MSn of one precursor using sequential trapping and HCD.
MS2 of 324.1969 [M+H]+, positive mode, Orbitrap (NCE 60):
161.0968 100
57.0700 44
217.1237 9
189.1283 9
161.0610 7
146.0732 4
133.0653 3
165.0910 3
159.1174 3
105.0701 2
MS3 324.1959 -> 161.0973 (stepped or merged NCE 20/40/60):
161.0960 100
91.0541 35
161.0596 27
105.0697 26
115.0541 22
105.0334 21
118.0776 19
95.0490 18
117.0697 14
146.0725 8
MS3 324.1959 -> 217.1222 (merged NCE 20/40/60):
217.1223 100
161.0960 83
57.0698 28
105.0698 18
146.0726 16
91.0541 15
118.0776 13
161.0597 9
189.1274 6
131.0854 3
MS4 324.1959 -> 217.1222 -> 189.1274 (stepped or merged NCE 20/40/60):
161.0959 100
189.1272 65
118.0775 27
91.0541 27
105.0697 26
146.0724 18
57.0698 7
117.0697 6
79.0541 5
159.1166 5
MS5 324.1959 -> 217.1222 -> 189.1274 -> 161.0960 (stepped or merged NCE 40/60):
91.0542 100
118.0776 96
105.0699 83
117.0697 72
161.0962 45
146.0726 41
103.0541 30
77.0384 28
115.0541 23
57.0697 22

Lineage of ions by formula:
C21H26NO2+ -(C10H13NO)-> C11H13O+
C21H26NO2+ -(C7H9N)-> C14H17O2+ -(CO)-> C13H17O+ -(C2H4)-> C11H13O+
- Composition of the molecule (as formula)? C21H25NO2
- Molecular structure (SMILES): Cc1ccccc1NC(=O)CCC(=O)c1ccc(C(C)(C)C)cc1
- Proper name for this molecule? 4-(4-tert-butylphenyl)-N-(2-methylphenyl)-4-oxobutanamide
